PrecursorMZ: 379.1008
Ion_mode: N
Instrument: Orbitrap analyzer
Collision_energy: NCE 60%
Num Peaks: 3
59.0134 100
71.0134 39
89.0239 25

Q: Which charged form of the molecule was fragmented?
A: [M+Cl]-
Q: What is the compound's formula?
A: C12H24O11
Q: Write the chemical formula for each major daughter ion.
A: 89.0239 C3H5O3-; 71.0134 C3H3O2-; 59.0134 C2H3O2-
Q: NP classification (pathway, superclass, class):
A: Carbohydrates; Saccharides
Q: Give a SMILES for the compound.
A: OCC(O)C(O)C(OC1OC(CO)C(O)C(O)C1O)C(O)CO
Q: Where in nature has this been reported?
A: Helianthus annuus
